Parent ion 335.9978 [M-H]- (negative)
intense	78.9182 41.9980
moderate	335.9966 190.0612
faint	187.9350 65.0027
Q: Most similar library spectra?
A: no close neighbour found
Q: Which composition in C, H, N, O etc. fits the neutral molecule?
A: C13H12BrN3O3
Q: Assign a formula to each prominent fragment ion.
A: 190.0612 C9H8N3O2-; 187.9350 C5H3BrNO2-; 78.9182 Br-; 65.0027 C4HO-; 41.9980 CNO-
Q: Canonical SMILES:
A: n1cccc(C(=O)NCCNC(=O)c2ccc(Br)o2)c1
Q: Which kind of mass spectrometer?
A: Orbitrap ID-X
Q: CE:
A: NCE 30%
